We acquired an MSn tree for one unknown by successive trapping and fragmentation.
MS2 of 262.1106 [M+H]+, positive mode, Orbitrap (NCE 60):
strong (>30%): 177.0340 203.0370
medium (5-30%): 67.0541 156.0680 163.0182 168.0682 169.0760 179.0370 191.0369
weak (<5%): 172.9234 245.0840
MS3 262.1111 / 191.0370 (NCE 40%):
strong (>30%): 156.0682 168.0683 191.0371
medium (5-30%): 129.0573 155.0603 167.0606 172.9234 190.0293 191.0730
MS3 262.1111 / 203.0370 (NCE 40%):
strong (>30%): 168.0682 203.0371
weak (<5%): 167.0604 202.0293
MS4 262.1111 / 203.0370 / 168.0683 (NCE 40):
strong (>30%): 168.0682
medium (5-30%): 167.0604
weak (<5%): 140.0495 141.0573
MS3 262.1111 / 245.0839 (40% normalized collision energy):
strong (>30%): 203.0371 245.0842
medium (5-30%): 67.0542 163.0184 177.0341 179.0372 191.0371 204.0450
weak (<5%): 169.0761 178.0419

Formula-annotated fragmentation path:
C14H17ClN3+, minus C4H9N gives C10H8ClN2+
C14H17ClN3+, minus C3H9N gives C11H8ClN2+, minus Cl gives C11H8N2+
C14H17ClN3+, minus H3N gives C14H14ClN2+
Which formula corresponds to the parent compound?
C14H16ClN3
Annotation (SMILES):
NC(CNc1ccnc2cc(Cl)ccc12)C1CC1
Chemical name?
N2-(7-chloroquinolin-4-yl)-1-cyclopropylethane-1,2-diamine
